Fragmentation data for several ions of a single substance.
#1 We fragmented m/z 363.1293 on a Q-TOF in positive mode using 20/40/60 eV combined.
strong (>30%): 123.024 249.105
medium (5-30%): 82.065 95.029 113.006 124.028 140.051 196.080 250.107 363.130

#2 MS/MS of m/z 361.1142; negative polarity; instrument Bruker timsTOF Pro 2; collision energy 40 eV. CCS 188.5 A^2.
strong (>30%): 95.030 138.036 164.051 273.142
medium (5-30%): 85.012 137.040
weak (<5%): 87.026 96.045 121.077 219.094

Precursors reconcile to 362.1220 from 363.1293 as [M+H]+, 362.1215 from 361.1142 as [M-H]-.
What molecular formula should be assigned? C17H19FN4O2S
Which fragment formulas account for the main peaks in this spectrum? from the [M-H]- precursor, 164.051 C9H7FNO-, 138.036 C7H5FNO-, 137.040 C8H6FO-, 96.045 C5H6NO-, 95.030 C6H4F-
Structure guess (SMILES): n1nc(CC)c(C(=O)N2CCC(NC(=O)c3ccc(F)cc3)CC2)s1
